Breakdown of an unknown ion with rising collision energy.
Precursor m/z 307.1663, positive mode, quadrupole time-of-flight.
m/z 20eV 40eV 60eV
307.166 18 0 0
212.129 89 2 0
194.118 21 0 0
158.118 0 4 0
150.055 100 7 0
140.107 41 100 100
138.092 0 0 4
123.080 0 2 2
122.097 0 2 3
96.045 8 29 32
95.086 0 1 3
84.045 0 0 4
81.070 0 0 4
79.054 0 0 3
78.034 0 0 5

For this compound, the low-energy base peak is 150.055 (C8H8NO2+) and the high-energy base peak is 140.107 (C8H14NO+).
ADDUCT	[M+H]+
FORMULA	C16H22N2O4
NAME	3-{1-[3-(2-oxo-1,2-dihydropyridin-1-yl)propanoyl]piperidin-2-yl}propanoic acid
SMILES	O=C(O)CCC1CCCCN1C(=O)CCn1ccccc1=O
